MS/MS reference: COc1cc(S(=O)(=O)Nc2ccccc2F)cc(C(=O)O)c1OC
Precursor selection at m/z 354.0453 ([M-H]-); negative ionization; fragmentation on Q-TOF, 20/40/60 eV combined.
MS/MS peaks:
MINOR [<5%]: [265.023]
MODERATE [5-30%]: [153.058,181.054,245.015,354.047 [C15H13FNO6S-]]
MAJOR [>30%]: [110.041 [C6H5FN-],280.046 [C13H11FNO3S-]]
